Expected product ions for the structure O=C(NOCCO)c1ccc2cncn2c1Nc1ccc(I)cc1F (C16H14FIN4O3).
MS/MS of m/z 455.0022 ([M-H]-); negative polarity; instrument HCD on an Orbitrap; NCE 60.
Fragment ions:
>30%	126.9045
5-30%	91.0298
<5%	143.0360	246.0539	345.9471
